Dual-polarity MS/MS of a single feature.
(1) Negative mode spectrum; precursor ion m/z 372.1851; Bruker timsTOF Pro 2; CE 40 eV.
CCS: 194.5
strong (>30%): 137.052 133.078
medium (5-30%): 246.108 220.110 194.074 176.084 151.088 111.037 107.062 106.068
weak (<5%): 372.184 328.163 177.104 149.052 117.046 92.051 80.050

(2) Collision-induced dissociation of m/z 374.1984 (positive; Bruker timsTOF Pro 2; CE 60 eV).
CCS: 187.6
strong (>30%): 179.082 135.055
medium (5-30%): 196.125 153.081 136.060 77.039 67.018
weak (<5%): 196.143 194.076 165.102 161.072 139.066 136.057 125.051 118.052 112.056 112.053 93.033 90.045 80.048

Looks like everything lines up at 373.1924 from 372.1851 as [M-H]-; 373.1911 from 374.1984 as [M+H]+ neutral.
FORMULA: C19H24FN5O2
FRAGMENTS: from the [M-H]- precursor, 220.110 C11H14N3O2-, 194.074 C9H9FN3O-, 137.052 C7H6FN2-, 111.037 C5H4FN2-, 107.062 C6H7N2-
SMILES: CC1Cc2c(C(=O)N3CCCN(c4cncc(F)c4)CC3)n[nH]c2C(C)O1
